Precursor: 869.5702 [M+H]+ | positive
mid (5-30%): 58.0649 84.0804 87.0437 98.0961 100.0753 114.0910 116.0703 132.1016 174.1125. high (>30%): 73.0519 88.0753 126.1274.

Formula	C46H80N2O13
Fragments	174.1125 C8H16NO3+, 126.1274 C8H16N+, 116.0703 C5H10NO2+, 114.0910 C6H12NO+, 100.0753 C5H10NO+, 98.0961 C6H12N+, 88.0753 C4H10NO+, 58.0649 C3H8N+
Diagnostic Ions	84.0804 = tetrahydropyridinium (piperidine type)
Groups	lactone; ketone; alcohol; methoxy; tertiary amine; piperidine
Smiles	CCC1OC(=O)CC(O)C(C)C(OC2OC(C)C(O)C(N(C)C)C2O)C(CCN2CC(C)CC(C)C2)CC(C)C(=O)C=CC(C)=CC1COC1OC(C)C(O)C(OC)C1OC
Name	Tilmicosin
Instrument	Orbitrap ID-X
Collision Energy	60% (normalized)
